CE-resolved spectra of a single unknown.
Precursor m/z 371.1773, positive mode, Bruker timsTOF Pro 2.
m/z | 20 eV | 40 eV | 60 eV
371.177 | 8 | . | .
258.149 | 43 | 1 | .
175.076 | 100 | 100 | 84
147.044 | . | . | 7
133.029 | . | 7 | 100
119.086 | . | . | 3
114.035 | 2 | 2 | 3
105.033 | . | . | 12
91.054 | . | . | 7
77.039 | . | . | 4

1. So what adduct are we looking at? [M+H]+
2. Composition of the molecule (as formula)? C21H23FN2O3
3. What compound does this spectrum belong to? 2-{[1-(3,3-dimethyl-2,3-dihydro-1-benzofuran-7-carbonyl)piperidin-4-yl]oxy}-3-fluoropyridine
4. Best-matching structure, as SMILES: CC1(C)COc2c(C(=O)N3CCC(Oc4ncccc4F)CC3)cccc21
